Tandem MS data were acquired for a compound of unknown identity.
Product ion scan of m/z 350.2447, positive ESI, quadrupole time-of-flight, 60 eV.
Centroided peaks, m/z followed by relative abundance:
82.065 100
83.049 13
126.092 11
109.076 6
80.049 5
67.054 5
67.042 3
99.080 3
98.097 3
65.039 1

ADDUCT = [M+NH4]+
FRAGMENTS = 126.092 C7H12NO+, 83.049 C5H7O+, 82.065 C5H8N+, 80.049 C5H6N+, 67.054 C5H7+
FORMULA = C19H28N2O3
RDBE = 7
NAME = N-(3-ethoxy-2,2-dimethylcyclobutyl)-2-(N-methylpropanamido)benzamide
SMILES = c1(N(C)C(=O)CC)ccccc1C(=O)NC1CC(OCC)C1(C)C
